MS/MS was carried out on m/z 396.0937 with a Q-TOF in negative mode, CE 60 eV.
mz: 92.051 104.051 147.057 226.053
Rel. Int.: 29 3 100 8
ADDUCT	[M-H]-
NEUTRAL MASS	397.0993
CANDIDATE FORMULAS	C11H20N5O9P (+2.8 ppm), C21H17ClFN3O2 (+4.1 ppm), C14H25ClN3O4PS (+4.5 ppm), C15H24FNO6S2 (-4.9 ppm), C10H19F4N5O5S (-8.4 ppm); 168 CHNOPSFCl formulas within 10 ppm
FORMULA	C21H17ClFN3O2
RDBE	14
SMILES	Cc1ccc(NC(=O)Nc2ccccc2)cc1NC(=O)c1ccc(F)cc1Cl
